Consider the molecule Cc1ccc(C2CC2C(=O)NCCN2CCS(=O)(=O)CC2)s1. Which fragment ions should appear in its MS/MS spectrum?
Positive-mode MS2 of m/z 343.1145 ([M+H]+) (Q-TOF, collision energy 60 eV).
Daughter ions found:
mass/charge,RelativeIntensity,label
77.040,12,
91.055,11,
97.011,35,C5H5S+
103.055,44,
122.019,34,C7H6S+
131.050,41,
132.057,31,
135.027,11,C8H7S+
137.043,100,C8H9S+
147.027,26,C9H7S+
149.030,9,C8H7NS+
150.014,83,C8H6OS+
